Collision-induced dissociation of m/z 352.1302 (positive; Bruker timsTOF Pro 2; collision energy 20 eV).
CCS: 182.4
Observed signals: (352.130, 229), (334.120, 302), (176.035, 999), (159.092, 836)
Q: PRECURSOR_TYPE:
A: [M+H]+
Q: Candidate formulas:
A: C11H19ClFN7O3 (+2.1 ppm), C19H17N3O4 (+2.9 ppm), C11H21F4N3O3S (-3.0 ppm), C8H23ClFN7O3S (-7.5 ppm); 77 CHNOPSFCl formulas within 10 ppm
Q: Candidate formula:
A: C19H17N3O4
Q: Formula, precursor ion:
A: C19H18N3O4+
Q: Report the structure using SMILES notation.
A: Cn1c(=O)oc2c(C(=O)Nc3ccccc3N3CCCC3=O)cccc21
